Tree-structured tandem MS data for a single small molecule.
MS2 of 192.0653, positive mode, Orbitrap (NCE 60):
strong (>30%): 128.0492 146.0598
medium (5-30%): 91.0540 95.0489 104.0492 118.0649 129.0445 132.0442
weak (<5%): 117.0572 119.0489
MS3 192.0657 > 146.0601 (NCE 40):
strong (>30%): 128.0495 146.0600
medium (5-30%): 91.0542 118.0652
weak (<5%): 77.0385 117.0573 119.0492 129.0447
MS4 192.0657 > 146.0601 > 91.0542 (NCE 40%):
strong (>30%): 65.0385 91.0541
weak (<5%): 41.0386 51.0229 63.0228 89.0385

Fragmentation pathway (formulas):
C10H10NO3+ -(CH2O2)-> C9H8NO+ -(C2HNO)-> C7H7+
Adduct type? [M+H]+. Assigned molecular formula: C10H9NO3. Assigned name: Oxindole-3-acetic acid. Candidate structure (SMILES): O=C(O)CC1C(=O)Nc2ccccc21.
